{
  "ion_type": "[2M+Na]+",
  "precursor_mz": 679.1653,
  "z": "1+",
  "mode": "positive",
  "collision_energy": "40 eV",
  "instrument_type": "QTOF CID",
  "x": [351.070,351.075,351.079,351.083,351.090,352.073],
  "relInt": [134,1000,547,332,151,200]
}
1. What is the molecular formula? C17H16N2O3S
2. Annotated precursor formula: C34H32N4NaO6S2+
3. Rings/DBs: 11
